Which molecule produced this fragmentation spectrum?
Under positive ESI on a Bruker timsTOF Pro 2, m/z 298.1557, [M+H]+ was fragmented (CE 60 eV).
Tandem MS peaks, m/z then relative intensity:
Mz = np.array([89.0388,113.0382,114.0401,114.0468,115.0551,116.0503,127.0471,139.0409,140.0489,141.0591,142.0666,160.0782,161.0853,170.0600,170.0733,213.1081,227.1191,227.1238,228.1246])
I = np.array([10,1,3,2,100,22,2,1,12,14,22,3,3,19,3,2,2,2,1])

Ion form [M+H]+; neutral M computed as 298.1557 - 1.0073 = 297.1484.
Note: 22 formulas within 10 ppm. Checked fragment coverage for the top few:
C10H19N9S 0.0 ppm, 84%
C14H20FN3O3 -1.5 ppm, 76%
C17H19N3O2 +2.3 ppm, 95%
C10H16FN9O +7.5 ppm, 95%
C12H17F2N7 -9.8 ppm, 93%
Candidate C17H19N3O2 preferred (+2.3 ppm, RDBE 10); candidates such as C10H16FN9O achieve the same coverage only with more heteroatom kinds.
Observed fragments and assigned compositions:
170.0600 C11H8NO+, loss of C6H12N2O
142.0666 C10H8N+, loss of C7H12N2O2
141.0591 C10H7N+, loss of C7H13N2O2
140.0489 C10H6N+, loss of C7H14N2O2
116.0503 C8H6N+, loss of C9H14N2O2
115.0551 C9H7+, loss of C8H13N3O2
89.0388 C7H5+, loss of C10H15N3O2
Parts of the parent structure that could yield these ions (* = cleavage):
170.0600 *C(=O)c1ccc(C2(C#N)CC2)cc1
142.0666 *c1ccc(C2(C#N)CC2)cc1
141.0591 *c1ccc(C2(C#N)CC2)cc1
140.0489 *c1ccc(C2(C#N)CC2)cc1
Structure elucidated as CC1C(=O)N(C)CCN1C(=O)c1ccc(C2(C#N)CC2)cc1; its formula is C17H19N3O2.
